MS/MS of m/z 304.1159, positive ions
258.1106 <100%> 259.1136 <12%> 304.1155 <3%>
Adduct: [M+H]+
Formula: C14H16F3NO3
Fragments: 258.1106 C13H15F3NO+
Neutral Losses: CH2O2 (formic acid (or H2O + CO)) to 258.1106
Smiles: CC(C)(CC(F)(F)F)C(=O)Nc1cccc(CC(=O)O)c1
Instrument: Bruker timsTOF Pro 2
Collision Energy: 20 eV
Ccs: 163.2
